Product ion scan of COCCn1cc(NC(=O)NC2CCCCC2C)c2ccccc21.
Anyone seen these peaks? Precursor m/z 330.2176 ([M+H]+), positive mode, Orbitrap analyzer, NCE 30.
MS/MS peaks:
[(97.1009,0.05) [C7H13+] (105.0697,0.11) (114.1275,0.08) [C7H16N+] (135.0915,0.05) [C8H11N2+] (159.0916,0.11) [C10H11N2+] (167.0854,0.03) (191.1178,1.00) [C11H15N2O+] (217.0973,0.04) [C12H13N2O2+] (234.1241,0.05) [C12H16N3O2+]]
